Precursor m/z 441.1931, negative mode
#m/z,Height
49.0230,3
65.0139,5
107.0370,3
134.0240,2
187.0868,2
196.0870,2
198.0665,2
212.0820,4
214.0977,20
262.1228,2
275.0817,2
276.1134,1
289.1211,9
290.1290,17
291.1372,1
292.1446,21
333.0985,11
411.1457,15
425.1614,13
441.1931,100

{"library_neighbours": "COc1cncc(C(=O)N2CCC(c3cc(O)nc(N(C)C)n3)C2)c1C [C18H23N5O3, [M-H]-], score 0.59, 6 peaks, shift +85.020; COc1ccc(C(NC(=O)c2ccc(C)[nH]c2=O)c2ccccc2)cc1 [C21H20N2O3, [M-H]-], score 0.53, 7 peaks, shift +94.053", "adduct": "[M-H]-", "candidate_formulas": "C26H26N4O3 (-0.3 ppm), C19H36Cl2N2O5 (+0.6 ppm), C15H31FN6O6S (-1.4 ppm), C17H31F5O7 (+3.1 ppm), C18H30F4N4O2S (-4.9 ppm); 78 CHNOPSFCl formulas within 5 ppm", "formula": "C26H26N4O3", "rdbe": "16", "smiles": "COc1cccc(NC(=O)c2cnn3c2NC2=C(C(=O)CC(C)(C)C2)C3c2ccccc2)c1", "instrument": "Orbitrap ID-X", "collision_energy": "NCE 20/60 merged"}
